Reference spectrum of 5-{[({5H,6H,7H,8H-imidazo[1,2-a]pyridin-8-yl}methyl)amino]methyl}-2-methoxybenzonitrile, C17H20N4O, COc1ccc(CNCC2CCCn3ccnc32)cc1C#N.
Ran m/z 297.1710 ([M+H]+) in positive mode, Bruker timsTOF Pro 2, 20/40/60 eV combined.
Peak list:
mz,intensity,formula
77.0386,7,C6H5+
81.0447,4,C4H5N2+
82.0527,3,C4H6N2+
91.0546,45,C7H7+
103.0420,4,C7H5N+
117.0577,4,C8H7N+
118.0654,4,C8H8N+
119.0495,8,C8H7O+
121.0764,8,C7H9N2+
122.0839,9,C7H10N2+
123.0921,22,C7H11N2+
135.0919,3,C8H11N2+
146.0605,100,C9H8NO+
265.1451,4,C16H17N4+
268.1448,6,C16H18N3O+
297.1714,83,C17H21N4O+
